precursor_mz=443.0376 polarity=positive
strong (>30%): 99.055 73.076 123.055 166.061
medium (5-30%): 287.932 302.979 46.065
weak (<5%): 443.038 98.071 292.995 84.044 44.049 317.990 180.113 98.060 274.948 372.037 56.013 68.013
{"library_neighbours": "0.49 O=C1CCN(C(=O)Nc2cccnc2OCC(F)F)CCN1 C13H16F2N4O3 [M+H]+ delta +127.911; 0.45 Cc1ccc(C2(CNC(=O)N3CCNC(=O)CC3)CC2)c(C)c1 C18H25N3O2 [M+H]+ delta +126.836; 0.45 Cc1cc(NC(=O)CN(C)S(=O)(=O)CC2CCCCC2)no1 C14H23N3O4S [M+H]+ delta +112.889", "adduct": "[M+H]+", "formula": "C16H16FIN4O2", "groups": "benzene ring; pyrimidine; aryl fluoride", "smiles": "c1(=O)cc(N=CN(C)C)n(-c2ccc(I)cc2F)c(=O)n1C1CC1", "instrument": "Orbitrap ID-X", "collision_energy": "NCE 45%"}
